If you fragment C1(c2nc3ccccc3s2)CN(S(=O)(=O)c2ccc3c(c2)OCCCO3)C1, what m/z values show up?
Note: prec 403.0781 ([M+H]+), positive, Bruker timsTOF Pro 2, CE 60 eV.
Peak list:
**abundant, >30%** 162.0377 [C9H8NS+]
**less abundant, 5-30%** 107.0136 [C6H3O2+]; 109.0112
**low abundance, <5%** 136.0222 [C7H6NS+]; 149.0602 [C9H9O2+]; 174.0379 [C10H8NS+]
Collision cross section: 194.9
